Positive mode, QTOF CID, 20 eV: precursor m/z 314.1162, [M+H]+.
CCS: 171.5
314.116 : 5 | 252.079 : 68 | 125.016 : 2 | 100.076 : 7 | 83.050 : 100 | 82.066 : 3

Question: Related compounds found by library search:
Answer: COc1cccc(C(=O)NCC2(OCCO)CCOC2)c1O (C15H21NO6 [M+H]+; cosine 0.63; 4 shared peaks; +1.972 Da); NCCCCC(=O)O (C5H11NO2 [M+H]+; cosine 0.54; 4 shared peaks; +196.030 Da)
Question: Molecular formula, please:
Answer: C15H20ClNO4
Question: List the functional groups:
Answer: amide; alcohol; benzene ring; aryl chloride
Question: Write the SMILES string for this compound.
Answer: C1OCCC1(CNC(=O)Cc1ccc(Cl)cc1)OCCO
